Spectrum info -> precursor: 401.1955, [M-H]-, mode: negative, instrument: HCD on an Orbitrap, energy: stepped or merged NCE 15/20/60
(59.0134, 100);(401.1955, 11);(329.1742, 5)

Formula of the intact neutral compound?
C23H30O6
What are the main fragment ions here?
329.1742 C20H25O4-, 59.0134 C2H3O2-
Where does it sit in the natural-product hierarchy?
Terpenoids; Steroids
Annotation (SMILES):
CC(=O)OCC(=O)C1(O)CCC2C3CCC4=CC(=O)C=CC4(C)C3C(O)CC21C
Identified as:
prednisolone acetate
What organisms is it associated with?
Rehmannia glutinosa
